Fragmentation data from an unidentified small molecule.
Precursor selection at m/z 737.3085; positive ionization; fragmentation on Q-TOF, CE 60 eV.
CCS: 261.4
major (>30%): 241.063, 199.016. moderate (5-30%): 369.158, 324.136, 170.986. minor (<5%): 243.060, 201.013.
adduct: [2M+H]+
formula: C18H25ClN2O4
smiles: CCCOc1c(Cl)cc(C(=O)N2CCC(C)(C(N)=O)C2)cc1OCC
